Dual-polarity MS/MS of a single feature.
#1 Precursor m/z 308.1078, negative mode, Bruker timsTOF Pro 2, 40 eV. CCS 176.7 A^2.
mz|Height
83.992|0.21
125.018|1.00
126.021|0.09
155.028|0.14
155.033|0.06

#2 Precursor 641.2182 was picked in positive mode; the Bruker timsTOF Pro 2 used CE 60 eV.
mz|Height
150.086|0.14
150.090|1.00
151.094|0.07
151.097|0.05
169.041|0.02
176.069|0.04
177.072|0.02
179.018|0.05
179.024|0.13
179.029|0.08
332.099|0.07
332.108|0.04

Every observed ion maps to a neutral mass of 309.1151 from 308.1078 as [M-H]-; 309.1145 from 641.2182 as [2M+Na]+.
{"formula": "C14H19N3O3S", "fragments": "from the [M-H]- precursor, 155.028 C6H7N2OS-; 125.018 C5H5N2S-; 83.992 C3H2NS-", "smiles": "O=C(Nc1nc2c(s1)COCC2)NC1CC(CO)C2CC12"}
